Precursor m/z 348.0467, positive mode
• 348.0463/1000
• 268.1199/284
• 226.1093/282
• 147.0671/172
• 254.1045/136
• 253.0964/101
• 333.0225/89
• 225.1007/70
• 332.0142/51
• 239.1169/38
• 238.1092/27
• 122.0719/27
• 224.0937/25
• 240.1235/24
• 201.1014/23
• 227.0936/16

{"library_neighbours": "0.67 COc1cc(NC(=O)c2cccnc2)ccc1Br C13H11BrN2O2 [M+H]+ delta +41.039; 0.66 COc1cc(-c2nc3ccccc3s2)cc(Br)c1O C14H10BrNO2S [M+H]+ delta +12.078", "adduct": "[M+H]+", "neutral_mass": "347.0382", "formula": "C14H14BrN5O", "fragments": "268.1199 C14H14N5O+, 226.1093 C12H12N5+, 147.0671 C7H7N4+", "name": "N-(4-bromo-3-methoxyphenyl)-1,6-dimethyl-1H-pyrazolo[3,4-d]pyrimidin-4-amine", "smiles": "COc1cc(Nc2nc(C)nc3c2cnn3C)ccc1Br", "instrument": "Bruker timsTOF Pro 2", "collision_energy": "20/40/60 eV combined", "ccs": "175.6"}
